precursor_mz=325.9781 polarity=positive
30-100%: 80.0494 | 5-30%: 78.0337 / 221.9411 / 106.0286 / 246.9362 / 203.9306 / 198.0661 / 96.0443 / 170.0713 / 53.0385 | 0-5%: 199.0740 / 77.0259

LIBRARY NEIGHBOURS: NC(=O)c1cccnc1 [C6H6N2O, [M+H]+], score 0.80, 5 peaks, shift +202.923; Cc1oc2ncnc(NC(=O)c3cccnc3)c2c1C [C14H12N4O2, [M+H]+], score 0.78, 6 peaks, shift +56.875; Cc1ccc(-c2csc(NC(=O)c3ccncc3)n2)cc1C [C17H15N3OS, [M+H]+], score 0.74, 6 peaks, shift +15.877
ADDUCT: [M+H]+
FORMULA: C11H8IN3O
PRECURSOR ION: C11H9IN3O+
SMILES: O=C(Nc1ccc(I)cn1)c1cccnc1
INSTRUMENT: Orbitrap ID-X
COLLISION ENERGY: 60% (normalized)
